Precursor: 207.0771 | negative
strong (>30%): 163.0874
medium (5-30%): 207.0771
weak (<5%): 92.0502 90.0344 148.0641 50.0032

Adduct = [M-H]-
Neutral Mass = 208.0848
Candidate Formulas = C8H14F2N2S (-1.0 ppm), C10H12N2O3 (-2.0 ppm), C5H13ClN6O (+2.1 ppm)
Formula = C10H12N2O3
Fragments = 163.0874 C9H11N2O-, 92.0502 C6H6N-
Groups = carboxylic acid, amide, pyridine
Smiles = C(=O)(O)c1ccc(C(=O)N(C)C)nc1C
Name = 6-(dimethylcarbamoyl)-2-methylpyridine-3-carboxylic acid
Instrument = Orbitrap ID-X
Collision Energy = NCE 15/20/60 merged
